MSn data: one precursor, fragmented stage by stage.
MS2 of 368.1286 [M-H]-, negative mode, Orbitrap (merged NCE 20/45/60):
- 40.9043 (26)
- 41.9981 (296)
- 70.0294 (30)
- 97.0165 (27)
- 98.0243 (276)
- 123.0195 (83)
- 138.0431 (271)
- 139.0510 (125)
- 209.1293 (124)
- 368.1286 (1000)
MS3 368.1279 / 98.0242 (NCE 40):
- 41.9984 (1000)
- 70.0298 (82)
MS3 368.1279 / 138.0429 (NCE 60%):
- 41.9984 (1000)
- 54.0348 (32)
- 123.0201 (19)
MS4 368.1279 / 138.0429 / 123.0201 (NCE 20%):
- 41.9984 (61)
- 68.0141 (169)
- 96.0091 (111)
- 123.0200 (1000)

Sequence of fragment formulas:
C16H22N3O5S-, minus C12H18N2O3S gives C4H4NO2-
C16H22N3O5S-, minus C10H16NO3S gives C6H6N2O2-, minus CH3 gives C5H3N2O2-
{"formula": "C16H23N3O5S", "smiles": "Cc1noc(C)c1S(=O)(=O)NC(=O)C1CC(=O)N(C2CCCCC2)C1"}
